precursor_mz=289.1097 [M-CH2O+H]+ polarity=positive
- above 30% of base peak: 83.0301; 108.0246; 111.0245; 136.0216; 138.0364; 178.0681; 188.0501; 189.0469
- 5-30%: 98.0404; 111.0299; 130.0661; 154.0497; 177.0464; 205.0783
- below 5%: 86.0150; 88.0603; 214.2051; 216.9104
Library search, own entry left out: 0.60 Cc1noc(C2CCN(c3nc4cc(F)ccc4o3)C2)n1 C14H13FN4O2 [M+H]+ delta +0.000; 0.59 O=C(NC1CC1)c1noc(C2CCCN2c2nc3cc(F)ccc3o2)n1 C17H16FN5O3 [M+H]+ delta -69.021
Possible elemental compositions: C15H15FN4O3 (+0.5 ppm), C11H20F2O8 (+1.1 ppm), C13H14F4N4O (+8.2 ppm), C11H21ClF2N2O4 (-8.8 ppm); 59 CHNOPSFCl formulas within 10 ppm
Molecular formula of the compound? C15H15FN4O3
Unsaturation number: 10
Please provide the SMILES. n1c(N2CC(OC)CC2c2nc(C)no2)oc2ccc(F)cc12
Which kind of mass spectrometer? Bruker timsTOF Pro 2
CE: 60 eV
Collision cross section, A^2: 159.8
